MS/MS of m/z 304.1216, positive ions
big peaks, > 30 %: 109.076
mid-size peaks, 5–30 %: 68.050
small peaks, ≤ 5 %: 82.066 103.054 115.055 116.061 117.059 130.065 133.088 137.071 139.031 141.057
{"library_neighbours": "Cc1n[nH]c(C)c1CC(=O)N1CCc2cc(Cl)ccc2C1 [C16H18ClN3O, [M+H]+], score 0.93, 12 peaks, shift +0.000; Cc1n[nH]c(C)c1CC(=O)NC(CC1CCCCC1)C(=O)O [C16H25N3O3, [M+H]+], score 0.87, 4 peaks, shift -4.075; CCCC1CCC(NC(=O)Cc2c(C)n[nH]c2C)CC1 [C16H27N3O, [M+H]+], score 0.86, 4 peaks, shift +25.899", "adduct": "[M+H]+", "neutral_mass": "303.1138", "formula": "C16H18ClN3O", "fragments": "115.055 C9H7+; 109.076 C6H9N2+; 68.050 C4H6N+", "smiles": "Cc1n[nH]c(C)c1CC(=O)N1CCc2cccc(Cl)c2C1", "instrument": "Bruker timsTOF Pro 2", "collision_energy": "60 eV", "ccs": "177.4"}
